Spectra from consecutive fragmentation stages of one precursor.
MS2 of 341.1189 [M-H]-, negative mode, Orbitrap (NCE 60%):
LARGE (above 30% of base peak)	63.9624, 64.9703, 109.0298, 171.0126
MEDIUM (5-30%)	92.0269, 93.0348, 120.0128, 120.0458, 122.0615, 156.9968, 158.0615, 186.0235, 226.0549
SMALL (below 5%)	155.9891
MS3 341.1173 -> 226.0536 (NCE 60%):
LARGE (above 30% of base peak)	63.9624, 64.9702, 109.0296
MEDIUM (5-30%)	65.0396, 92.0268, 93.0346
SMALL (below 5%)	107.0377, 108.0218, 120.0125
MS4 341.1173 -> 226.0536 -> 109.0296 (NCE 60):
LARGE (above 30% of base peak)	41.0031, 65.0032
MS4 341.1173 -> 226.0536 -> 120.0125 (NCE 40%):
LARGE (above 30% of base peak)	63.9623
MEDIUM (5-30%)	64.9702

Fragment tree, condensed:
C15H21N2O5S- -(C5H9NO2)-> C10H12NO3S- -(C4H7NOS)-> C6H5O2-
C15H21N2O5S- -(C5H9NO2)-> C10H12NO3S- -(C7H6O)-> C3H6NO2S-
1. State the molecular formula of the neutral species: C15H22N2O5S
2. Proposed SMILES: COc1ccc(C(=O)O)c(S(=O)(=O)NCC2CC(N(C)C)C2)c1
